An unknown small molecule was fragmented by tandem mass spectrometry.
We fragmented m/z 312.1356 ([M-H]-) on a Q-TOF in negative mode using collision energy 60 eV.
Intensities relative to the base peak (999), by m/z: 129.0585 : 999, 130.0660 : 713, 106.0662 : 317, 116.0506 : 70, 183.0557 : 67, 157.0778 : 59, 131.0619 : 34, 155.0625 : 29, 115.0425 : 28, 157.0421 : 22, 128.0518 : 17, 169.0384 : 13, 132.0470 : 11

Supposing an [M-H]- ion, M works out to 312.1356 + 1.0073 = 313.1429 Da.
Taking C17H19N3O3 from the 36 candidates at 10 ppm (+0.8 ppm error, RDBE 10).
Interpretation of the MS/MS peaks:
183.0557 C11H7N2O-, loss of C6H11NO2
157.0778 C10H9N2-, loss of C7H9NO3
106.0662 C7H8N-, loss of C10H10N2O3
Each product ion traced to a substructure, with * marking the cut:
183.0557 *C(=O)c1cnn(-c2ccccc2C)c1
157.0778 *c1cnn(-c2ccccc2C)c1
Spectrum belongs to 2-cyclopropyl-2-{[1-(2-methylphenyl)-1H-pyrazol-4-yl]formamido}propanoic acid (C17H19N3O3); structure given as Cc1ccccc1-n1cc(C(=O)NC(C)(C(=O)O)C2CC2)cn1.
Mirror-image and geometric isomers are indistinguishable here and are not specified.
